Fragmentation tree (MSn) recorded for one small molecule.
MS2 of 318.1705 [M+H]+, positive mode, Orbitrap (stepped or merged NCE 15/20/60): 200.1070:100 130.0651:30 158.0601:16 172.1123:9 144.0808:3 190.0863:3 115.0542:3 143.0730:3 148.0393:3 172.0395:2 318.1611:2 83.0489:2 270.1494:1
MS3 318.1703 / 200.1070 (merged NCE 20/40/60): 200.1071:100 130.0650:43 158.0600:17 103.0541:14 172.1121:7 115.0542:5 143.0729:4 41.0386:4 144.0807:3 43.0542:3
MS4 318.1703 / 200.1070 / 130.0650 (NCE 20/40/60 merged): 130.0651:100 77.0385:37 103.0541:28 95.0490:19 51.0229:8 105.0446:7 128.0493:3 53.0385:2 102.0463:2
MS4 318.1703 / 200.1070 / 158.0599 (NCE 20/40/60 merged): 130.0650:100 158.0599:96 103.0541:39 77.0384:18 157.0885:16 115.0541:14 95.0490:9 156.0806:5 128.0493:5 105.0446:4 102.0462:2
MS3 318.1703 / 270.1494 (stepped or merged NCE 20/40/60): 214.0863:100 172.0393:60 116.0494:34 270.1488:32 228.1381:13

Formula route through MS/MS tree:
C18H24NO4+, minus C5H10O3 gives C13H14NO+, minus C4H6O gives C9H8N+
C18H24NO4+, minus C5H10O3 gives C13H14NO+, minus C3H6 gives C10H8NO+
C18H24NO4+, minus CH4O2 gives C17H20NO2+
1. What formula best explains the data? C18H23NO4
2. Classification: Indoles and derivatives
3. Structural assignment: C1(=O)N(CCC)c2ccccc2C1(O)C1COC(C)(C)CC1=O
4. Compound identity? 3-(6,6-dimethyl-4-oxotetrahydro-2H-pyran-3-yl)-3-hydroxy-1-propyl-1,3-dihydro-2H-indol-2-one
